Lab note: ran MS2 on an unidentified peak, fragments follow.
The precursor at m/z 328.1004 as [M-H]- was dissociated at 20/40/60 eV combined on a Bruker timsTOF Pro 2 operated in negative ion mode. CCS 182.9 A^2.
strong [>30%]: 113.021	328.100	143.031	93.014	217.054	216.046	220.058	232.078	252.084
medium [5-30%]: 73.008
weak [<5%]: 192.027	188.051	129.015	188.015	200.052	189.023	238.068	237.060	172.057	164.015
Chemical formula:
C15H17F2NO5
Structure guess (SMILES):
COCC1(C(=O)O)CCN(C(=O)c2c(F)ccc(F)c2OC)C1
